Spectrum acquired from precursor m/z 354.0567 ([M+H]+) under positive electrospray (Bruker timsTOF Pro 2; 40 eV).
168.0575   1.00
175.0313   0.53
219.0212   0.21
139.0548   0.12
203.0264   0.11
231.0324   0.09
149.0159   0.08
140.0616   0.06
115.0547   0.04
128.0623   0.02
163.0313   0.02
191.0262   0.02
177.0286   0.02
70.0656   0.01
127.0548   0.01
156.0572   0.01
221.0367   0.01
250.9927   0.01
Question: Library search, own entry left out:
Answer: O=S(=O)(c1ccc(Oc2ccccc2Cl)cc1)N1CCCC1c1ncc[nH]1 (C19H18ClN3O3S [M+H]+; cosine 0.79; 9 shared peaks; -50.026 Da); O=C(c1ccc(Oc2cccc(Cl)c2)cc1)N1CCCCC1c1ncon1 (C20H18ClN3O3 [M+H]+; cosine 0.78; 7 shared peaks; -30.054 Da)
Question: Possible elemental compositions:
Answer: C16H16ClNO4S (+1.6 ppm), C8H11F4N3O8 (+3.4 ppm), C12H20NO5PS2 (-7.4 ppm), C20H7F4NO (+8.6 ppm), C10H15N3O9S (-9.8 ppm); 121 CHNOPSFCl formulas within 10 ppm
Question: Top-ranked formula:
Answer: C16H16ClNO4S
Question: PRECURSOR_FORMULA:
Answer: C16H17ClNO4S+
Question: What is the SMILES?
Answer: c1cccc(Cl)c1Oc1ccc(S(=O)(=O)NC2CCOC2)cc1
